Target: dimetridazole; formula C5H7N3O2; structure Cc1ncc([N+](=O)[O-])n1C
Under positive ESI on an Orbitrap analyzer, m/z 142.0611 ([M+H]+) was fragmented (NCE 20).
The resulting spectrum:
mz,intensity,formula
56.0492,134,
95.0600,45,C5H7N2+
96.0678,615,C5H8N2+
112.0627,85,
142.0607,999,C5H8N3O2+
